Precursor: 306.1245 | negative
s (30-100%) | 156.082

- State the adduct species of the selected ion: [M-H]-
- Formula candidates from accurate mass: C18H17N3O2 (-1.0 ppm), C10H19ClFN7O (-1.9 ppm), C12H22ClF4NO (-2.7 ppm), C13H20F3N3S (-4.0 ppm); 16 CHNOPSFCl formulas within 5 ppm
- Candidate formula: C18H17N3O2
- Propose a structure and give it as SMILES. COc1ccc(NC(=O)C(c2ccccc2)n2cccc2)cn1
- Which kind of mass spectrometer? Orbitrap ID-X
- Energy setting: NCE 30%
